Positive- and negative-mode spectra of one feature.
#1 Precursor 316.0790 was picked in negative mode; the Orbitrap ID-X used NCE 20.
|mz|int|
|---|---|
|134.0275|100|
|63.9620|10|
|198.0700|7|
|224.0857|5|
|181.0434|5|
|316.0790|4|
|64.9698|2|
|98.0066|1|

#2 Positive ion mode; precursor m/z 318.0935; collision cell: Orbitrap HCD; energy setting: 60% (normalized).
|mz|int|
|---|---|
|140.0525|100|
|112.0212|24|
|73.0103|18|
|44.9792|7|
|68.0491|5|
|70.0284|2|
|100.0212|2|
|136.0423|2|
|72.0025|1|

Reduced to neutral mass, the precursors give 317.0863 from 316.0790 as [M-H]-, 317.0862 from 318.0935 as [M+H]+.
Formula: C12H19N3O3S2
Fragments: from the [M-H]- precursor, 224.0857 C10H14N3OS-; 198.0700 C8H12N3OS-; 181.0434 C8H9N2OS-; 134.0275 C4H8NO2S-; 63.9620 O2S-
Smiles: CCC(NC(=O)N1CCS(=O)(=O)CC1)c1nc(C)cs1
